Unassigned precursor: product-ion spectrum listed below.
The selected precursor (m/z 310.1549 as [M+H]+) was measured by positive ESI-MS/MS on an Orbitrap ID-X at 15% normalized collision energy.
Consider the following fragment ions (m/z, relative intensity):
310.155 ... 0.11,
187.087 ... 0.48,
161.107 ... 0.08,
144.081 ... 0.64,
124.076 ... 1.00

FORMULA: C18H19N3O2
CLASS: Benzene and substituted derivatives
SMILES: COc1ccccc1NC(=O)NCCc1c[nH]c2ccccc12
